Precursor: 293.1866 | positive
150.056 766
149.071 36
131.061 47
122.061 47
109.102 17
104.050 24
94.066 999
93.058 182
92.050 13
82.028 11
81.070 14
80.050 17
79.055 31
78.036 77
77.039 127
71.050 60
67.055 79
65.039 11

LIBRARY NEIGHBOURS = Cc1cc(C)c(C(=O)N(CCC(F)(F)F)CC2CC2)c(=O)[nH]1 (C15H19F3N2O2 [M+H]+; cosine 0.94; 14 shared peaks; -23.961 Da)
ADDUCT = [M+H]+
CANDIDATE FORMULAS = C16H24N2O3 (+2.2 ppm), C14H26F2N2S (+2.9 ppm), C16H24F4 (-7.2 ppm); 13 CHNOPSFCl formulas within 10 ppm
FORMULA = C16H24N2O3
GROUPS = amide; pyridine
SMILES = Cc1cc(C)c(C(=O)NC(C)CCC2CCCO2)c(=O)[nH]1
INSTRUMENT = Bruker timsTOF Pro 2
COLLISION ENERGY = 60 eV
CCS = 169.2
